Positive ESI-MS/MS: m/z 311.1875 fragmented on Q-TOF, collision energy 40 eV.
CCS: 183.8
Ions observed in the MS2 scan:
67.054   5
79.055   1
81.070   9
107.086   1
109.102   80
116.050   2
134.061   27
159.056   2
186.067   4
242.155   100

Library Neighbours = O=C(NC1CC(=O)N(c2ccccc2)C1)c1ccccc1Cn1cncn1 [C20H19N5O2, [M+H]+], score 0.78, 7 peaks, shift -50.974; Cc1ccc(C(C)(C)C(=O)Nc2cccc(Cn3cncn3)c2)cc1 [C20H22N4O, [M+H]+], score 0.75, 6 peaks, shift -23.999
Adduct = [M+H]+
Neutral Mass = 310.1794
Formula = C18H22N4O
Precursor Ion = C18H23N4O+
Smiles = O=C(NCC12CCC(CC1)C2)c1ccccc1Cn1cncn1
